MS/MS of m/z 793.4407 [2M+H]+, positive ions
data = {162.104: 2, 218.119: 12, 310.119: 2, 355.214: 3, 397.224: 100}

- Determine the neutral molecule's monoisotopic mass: 396.2161
- What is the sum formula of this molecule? C22H28N4O3
- Which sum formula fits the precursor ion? C44H57N8O6+
- Identify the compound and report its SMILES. C1CC2(c3nnc(C)o3)C1CCN2C(=O)c1ccc(C(=O)NCC(C)(C)C)cc1
- MS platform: Bruker timsTOF Pro 2
- Which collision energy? 40 eV
- CCS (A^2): 287.9
